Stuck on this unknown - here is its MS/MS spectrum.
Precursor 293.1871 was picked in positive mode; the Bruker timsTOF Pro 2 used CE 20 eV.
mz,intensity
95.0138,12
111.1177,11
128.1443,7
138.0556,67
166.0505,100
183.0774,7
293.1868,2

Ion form [M+H]+; neutral M computed as 293.1871 - 1.0073 = 292.1798.
Q: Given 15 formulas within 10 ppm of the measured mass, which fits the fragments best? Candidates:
C9H24N8OS +1.5 ppm, 100%
C16H24N2O3 +3.9 ppm, 100%
C14H26F2N2S +4.6 ppm, 61%
C11H25ClN6O +6.8 ppm, 100%
C10H25N6O2P +7.4 ppm, 61%
Rather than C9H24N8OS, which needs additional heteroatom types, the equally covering C16H24N2O3 is selected (+3.9 ppm, RDBE 6).
Assigned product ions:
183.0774 C8H11N2O3+, loss of C8H14
166.0505 C8H8NO3+, loss of C8H17N
138.0556 C7H8NO2+, loss of C9H17NO
128.1443 C8H18N+, loss of C8H7NO3
111.1177 C8H15+, loss of C8H10N2O3
95.0138 C5H3O2+, loss of C11H22N2O
Annotation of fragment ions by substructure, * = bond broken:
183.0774 *NC(=O)C(C)NC(=O)c1ccoc1
166.0505 *C(=O)C(C)NC(=O)c1ccoc1
138.0556 *C(C)NC(=O)c1ccoc1
128.1443 *NC1(C)CCC(C)CC1
The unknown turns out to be N-(1,4-dimethylcyclohexyl)-2-[(furan-3-yl)formamido]propanamide; its formula is C16H24N2O3 and its SMILES is CC1CCC(C)(NC(=O)C(C)NC(=O)c2ccoc2)CC1.
